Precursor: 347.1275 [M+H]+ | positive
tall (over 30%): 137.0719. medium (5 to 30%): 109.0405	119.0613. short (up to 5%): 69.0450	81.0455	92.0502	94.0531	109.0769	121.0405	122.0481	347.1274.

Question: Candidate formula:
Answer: C17H19ClN4O2
Question: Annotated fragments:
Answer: 119.0613 C7H7N2+; 109.0769 C6H9N2+; 109.0405 C5H5N2O+
Question: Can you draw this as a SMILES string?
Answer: CC(C)c1[nH]ncc1C(=O)NC1CCN(c2cccc(Cl)c2)C1=O
Question: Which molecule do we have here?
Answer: N-[1-(3-chlorophenyl)-2-oxopyrrolidin-3-yl]-5-(propan-2-yl)-1H-pyrazole-4-carboxamide
Question: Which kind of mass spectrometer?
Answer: Bruker timsTOF Pro 2
Question: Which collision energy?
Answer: stepped 20/40/60 eV
Question: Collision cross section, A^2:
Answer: 189.4
